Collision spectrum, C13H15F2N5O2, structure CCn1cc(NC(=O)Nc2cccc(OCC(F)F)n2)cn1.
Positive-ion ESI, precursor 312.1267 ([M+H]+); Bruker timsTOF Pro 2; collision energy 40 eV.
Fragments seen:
m/z 175.0686: 47 [C7H9F2N2O+]; 138.0667: 100 [C6H8N3O+]; 110.0480: 28; 110.0352: 45 [C4H4N3O+]; 95.0607: 2 [C5H7N2+]; 93.0452: 19 [C5H5N2+]; 82.0531: 4 [C4H6N2+]; 82.0406: 2
